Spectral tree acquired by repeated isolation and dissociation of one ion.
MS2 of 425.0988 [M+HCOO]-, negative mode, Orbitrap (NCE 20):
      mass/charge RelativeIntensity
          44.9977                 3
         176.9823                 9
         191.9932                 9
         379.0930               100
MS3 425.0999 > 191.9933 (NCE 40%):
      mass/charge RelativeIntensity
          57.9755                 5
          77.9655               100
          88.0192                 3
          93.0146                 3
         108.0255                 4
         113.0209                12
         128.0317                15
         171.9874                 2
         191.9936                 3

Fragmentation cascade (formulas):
C19H19F2N2O5S- -(C13H15NO3)-> C6H4F2NO2S-
1. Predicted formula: C18H18F2N2O3S
2. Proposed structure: O=C(Nc1ccccc1)C1CCN(S(=O)(=O)c2cccc(F)c2F)CC1
